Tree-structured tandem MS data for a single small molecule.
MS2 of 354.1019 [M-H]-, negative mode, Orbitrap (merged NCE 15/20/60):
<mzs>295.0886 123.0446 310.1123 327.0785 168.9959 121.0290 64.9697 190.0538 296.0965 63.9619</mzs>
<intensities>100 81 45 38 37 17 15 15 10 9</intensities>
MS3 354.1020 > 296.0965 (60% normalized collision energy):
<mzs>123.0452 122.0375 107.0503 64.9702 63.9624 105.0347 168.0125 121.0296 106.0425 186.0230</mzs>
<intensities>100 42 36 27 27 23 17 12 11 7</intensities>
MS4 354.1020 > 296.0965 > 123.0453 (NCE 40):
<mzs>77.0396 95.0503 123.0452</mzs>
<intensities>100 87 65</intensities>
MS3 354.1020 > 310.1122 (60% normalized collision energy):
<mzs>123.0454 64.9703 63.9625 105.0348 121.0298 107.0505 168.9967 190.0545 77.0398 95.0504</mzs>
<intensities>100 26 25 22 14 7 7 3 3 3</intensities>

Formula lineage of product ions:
C16H20NO6S- -(C2H2O2)-> C14H18NO4S- -(C7H11NO2S)-> C7H7O2-
C16H20NO6S- -(CO2)-> C15H20NO4S-
{"formula": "C16H21NO6S", "smiles": "COc1ccc(CC(=O)O)cc1S(=O)(=O)N1CCC2(CCO2)CC1"}
